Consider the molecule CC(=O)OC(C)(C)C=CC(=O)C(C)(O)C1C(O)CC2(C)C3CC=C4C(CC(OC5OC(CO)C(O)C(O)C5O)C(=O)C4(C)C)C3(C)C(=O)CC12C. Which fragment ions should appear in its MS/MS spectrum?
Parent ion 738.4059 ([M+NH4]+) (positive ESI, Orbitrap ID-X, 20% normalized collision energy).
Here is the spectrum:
m/z 95.0488 intensité 2.7 <C6H7O+>
m/z 111.0802 intensité 2.2 <C7H11O+>
m/z 137.0960 intensité 2.4 <C9H13O+>
m/z 139.0749 intensité 4.1 <C8H11O2+>
m/z 161.0957 intensité 2.8 <C11H13O+>
m/z 163.1113 intensité 2.5 <C11H15O+>
m/z 189.1266 intensité 2.4 <C13H17O+>
m/z 231.1017 intensité 4.3 <C14H15O3+>
m/z 241.1585 intensité 5.0 <C17H21O+>
m/z 259.1700 intensité 2.5 <C17H23O2+>
m/z 325.2162 intensité 5.4 <C22H29O2+>
m/z 343.2268 intensité 5.4 <C22H31O3+>
m/z 387.2149 intensité 2.4 <C23H31O5+>
m/z 403.2625 intensité 3.4 <C28H35O2+>
m/z 421.2731 intensité 5.5 <C28H37O3+>
m/z 439.2856 intensité 3.3 <C28H39O4+>
m/z 445.2726 intensité 4.5 <C30H37O3+>
m/z 463.2845 intensité 36.6 <C30H39O4+>
m/z 481.2948 intensité 100.0 <C30H41O5+>
m/z 499.3052 intensité 53.7 <C30H43O6+>
